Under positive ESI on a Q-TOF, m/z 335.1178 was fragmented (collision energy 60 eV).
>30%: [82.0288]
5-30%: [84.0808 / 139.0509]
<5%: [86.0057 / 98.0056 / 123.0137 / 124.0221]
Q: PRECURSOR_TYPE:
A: [M+H]+
Q: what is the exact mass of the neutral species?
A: 334.1100
Q: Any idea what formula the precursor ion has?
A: C15H19N4O3S+
Q: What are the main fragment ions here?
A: 139.0509 C6H7N2O2+; 84.0808 C5H10N+; 82.0288 C4H4NO+
Q: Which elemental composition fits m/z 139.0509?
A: C6H7N2O2+
Q: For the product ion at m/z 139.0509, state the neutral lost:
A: C9H12N2OS
Q: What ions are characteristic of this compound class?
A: 84.0808 = tetrahydropyridinium (piperidine type)
Q: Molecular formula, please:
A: C15H18N4O3S
Q: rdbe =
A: 9
Q: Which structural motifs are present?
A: amide, piperidine, thiazole, pyrimidine
Q: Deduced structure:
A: Cn1c(=O)ccn(CC(=O)N2CCCCC2c2nccs2)c1=O
